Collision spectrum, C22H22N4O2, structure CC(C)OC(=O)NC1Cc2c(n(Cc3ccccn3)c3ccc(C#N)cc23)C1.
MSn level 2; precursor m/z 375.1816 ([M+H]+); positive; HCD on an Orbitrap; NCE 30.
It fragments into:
93.057: 3 / 197.095: 5 / 246.103: 17 / 272.119: 100 / 289.146: 24 / 333.135: 3 / 347.071: 2
